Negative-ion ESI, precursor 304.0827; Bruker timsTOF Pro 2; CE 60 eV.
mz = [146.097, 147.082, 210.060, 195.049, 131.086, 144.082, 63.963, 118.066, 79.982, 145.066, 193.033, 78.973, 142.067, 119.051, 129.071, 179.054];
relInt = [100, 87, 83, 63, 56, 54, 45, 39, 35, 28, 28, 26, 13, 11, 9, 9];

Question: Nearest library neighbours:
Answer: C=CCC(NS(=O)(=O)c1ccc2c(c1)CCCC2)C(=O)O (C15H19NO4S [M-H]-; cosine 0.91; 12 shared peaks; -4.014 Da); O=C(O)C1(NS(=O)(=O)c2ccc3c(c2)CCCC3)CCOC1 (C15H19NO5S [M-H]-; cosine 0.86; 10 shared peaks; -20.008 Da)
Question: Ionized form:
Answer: [M-H]-
Question: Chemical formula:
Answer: C13H17F2NO3S
Question: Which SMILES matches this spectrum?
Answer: c1cc2c(cc1S(=O)(=O)NCC(F)(F)CO)CCCC2
